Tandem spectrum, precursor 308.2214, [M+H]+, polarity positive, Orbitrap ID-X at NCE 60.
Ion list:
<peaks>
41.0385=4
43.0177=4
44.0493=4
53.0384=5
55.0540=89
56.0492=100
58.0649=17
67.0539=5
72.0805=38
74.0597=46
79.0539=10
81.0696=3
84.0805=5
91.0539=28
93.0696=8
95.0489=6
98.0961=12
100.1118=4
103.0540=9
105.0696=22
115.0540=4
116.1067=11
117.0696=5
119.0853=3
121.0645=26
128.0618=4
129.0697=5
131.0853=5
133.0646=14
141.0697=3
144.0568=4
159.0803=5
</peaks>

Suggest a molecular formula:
C18H29NO3
Top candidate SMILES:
CC(C)NCC(O)COc1ccc(CCOCC2CC2)cc1
Identified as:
Levobetaxolol
